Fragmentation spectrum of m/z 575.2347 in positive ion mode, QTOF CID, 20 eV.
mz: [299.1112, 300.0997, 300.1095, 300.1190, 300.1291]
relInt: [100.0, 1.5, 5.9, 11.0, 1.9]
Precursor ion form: [2M+Na]+
Give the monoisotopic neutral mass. 276.1222
Candidate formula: C13H16N4O3
Fragment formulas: 299.1112 C13H16N4NaO3+
rdbe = 8
